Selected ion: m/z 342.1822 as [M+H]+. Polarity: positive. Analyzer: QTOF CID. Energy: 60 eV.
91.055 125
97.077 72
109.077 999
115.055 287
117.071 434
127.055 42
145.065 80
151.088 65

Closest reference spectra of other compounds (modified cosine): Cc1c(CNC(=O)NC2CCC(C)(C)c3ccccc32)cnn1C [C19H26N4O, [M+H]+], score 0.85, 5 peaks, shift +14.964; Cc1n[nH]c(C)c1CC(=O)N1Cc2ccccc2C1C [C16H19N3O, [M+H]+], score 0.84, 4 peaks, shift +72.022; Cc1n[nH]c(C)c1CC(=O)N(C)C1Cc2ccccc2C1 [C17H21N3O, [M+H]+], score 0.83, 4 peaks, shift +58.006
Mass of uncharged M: 341.1739
Formula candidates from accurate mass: C13H29Cl2N5O (0.0 ppm), C19H23N3O3 (+2.9 ppm), C19H23F4N (-5.1 ppm), C12H20FN9O2 (+7.4 ppm), C12H28FN5OS2 (+8.8 ppm); 41 CHNOPSFCl formulas within 10 ppm
What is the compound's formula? C19H23N3O3
What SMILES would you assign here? C1CCN(C(=O)CCc2c(C)n[nH]c2C)C1c1ccc2c(c1)OCO2
